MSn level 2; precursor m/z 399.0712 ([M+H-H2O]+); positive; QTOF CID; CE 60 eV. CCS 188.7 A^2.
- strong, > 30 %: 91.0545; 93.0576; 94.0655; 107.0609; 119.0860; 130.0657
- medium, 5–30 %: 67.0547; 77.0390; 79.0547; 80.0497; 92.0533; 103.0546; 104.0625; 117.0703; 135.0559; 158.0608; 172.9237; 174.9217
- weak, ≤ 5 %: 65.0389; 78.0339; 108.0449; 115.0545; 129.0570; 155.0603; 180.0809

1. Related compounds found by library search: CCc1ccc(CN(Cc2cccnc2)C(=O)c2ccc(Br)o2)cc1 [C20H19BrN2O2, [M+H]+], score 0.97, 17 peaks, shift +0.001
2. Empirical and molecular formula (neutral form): C20H21BrN2O3
3. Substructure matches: amide, alcohol, benzene ring, aryl bromide
4. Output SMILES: O=C(Nc1cccc(C(=O)NC2CCC(O)CC2)c1)c1cccc(Br)c1
5. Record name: 3-(3-bromobenzamido)-N-(4-hydroxycyclohexyl)benzamide
